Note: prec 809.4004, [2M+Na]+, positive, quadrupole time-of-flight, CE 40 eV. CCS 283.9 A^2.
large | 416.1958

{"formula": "C23H27N3O3"}
